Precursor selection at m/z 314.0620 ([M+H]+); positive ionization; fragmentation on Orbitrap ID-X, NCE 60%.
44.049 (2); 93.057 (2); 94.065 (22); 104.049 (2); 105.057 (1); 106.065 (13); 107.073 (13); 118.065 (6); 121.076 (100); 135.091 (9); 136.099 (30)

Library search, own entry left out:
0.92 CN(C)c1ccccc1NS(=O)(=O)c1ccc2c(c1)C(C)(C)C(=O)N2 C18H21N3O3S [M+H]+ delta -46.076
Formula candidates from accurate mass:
C7H15F4N3O2S2 (+1.7 ppm), C12H15N3O3S2 (-2.4 ppm), C7H15F3NO7P (+2.9 ppm), C12H12F5NOS (-4.0 ppm); 33 CHNOPSFCl formulas within 5 ppm
Chemical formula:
C12H15N3O3S2
Write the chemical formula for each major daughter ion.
136.099 C8H12N2+, 121.076 C7H9N2+, 94.065 C6H8N+
Suggested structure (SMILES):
COc1cc(S(=O)(=O)Nc2ccccc2N(C)C)sn1
